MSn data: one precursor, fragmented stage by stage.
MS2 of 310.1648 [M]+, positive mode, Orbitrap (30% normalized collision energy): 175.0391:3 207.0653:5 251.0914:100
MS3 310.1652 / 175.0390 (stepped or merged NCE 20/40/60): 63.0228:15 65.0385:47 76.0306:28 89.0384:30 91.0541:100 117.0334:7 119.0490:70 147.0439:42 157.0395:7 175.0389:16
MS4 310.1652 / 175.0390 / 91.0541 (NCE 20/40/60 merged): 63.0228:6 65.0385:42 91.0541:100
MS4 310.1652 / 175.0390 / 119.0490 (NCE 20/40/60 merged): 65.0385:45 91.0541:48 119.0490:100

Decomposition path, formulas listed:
C16H24NO5+, minus C6H17NO2 gives C10H7O3+, minus C3O3 gives C7H7+
C16H24NO5+, minus C6H17NO2 gives C10H7O3+, minus C2O2 gives C8H7O+
Which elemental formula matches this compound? C16H24NO5+
Compound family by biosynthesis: Shikimates and Phenylpropanoids > Phenylpropanoids (C6-C3) > Cinnamic acids and derivatives
Which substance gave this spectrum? sinapine iodide
Top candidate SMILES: COc1cc(C=CC(=O)OCC[N+](C)(C)C)cc(OC)c1O
Where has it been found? Arabidopsis thaliana, Brassica napus and others
